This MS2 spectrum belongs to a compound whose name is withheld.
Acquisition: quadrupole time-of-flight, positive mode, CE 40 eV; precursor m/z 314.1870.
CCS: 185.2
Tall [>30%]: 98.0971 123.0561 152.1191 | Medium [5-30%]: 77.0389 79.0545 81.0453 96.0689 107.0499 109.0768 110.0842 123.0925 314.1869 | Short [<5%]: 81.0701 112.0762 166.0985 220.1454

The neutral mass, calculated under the [M+H]+ assumption, is 314.1870 - 1.0073 = 313.1797 Da.
Formula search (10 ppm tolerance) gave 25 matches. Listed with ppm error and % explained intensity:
C15H24FN3O3 -1.4 ppm, 100%
C18H23N3O2 +2.2 ppm, 100%
C11H20FN9O +7.1 ppm, 100%
C15H27N3O2S -8.5 ppm, 100%
Coverage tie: C18H23N3O2 and C15H24FN3O3. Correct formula C18H23N3O2, mass error +2.2 ppm, RDBE 9.
Key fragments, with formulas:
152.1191 C8H14N3+, loss of C10H10O2
123.0561 C6H7N2O+, loss of C12H17NO
107.0499 C7H7O+, loss of C11H17N3O
98.0971 C6H12N+, loss of C12H12N2O2
96.0689 C5H8N2+, loss of C13H16NO2
79.0545 C6H7+, loss of C12H17N3O2
77.0389 C6H5+, loss of C12H19N3O2; phenyl
Spectrum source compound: Cc1cc(C(=O)N2CCC(COc3ccccc3)CC2)n(C)n1, C18H23N3O2.
